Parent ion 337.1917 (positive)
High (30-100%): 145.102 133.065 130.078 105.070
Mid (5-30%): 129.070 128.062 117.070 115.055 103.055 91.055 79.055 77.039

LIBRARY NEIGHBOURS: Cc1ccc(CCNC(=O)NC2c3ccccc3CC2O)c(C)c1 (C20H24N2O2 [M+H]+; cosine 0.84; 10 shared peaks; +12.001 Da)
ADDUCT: [M+H]+
FORMULA: C21H24N2O2
FRAGMENTS: 145.102 C11H13+, 133.065 C9H9O+, 130.078 C10H10+, 115.055 C9H7+, 105.070 C8H9+
SMILES: c12ccc(C)cc1C(NC(=O)NC1c3ccccc3CC1O)CCC2
INSTRUMENT: Bruker timsTOF Pro 2
COLLISION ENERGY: 60 eV
CCS: 174.1
